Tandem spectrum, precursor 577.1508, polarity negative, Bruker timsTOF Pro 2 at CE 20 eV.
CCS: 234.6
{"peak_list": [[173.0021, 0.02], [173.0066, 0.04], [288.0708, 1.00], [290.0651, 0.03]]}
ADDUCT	[2M-H]-
FORMULA	C12H16FNO4S
FRAGMENTS	288.0708 C12H15FNO4S-
RDBE	5
SMILES	C(C)CN(CC(=O)O)S(=O)(=O)c1ccc(F)cc1C
